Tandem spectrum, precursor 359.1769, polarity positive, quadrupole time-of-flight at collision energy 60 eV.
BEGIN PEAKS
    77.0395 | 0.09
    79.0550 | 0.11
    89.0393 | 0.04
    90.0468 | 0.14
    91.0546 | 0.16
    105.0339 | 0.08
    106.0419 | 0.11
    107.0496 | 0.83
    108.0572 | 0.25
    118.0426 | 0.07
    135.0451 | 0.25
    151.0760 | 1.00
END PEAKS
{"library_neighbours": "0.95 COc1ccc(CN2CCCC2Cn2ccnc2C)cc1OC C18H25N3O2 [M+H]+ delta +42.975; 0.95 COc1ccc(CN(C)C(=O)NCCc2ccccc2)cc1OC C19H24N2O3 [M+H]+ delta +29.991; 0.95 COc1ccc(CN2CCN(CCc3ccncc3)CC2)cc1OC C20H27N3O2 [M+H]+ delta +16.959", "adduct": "[M+H]+", "neutral_mass": "358.1693", "formula": "C20H23FN2O3", "name": "1-[(3,4-dimethoxyphenyl)methyl]-3-[(1R,2S)-2-(4-fluorophenyl)cyclopropyl]-1-methylurea", "smiles": "COc1ccc(CN(C)C(=O)NC2CC2c2ccc(F)cc2)cc1OC"}
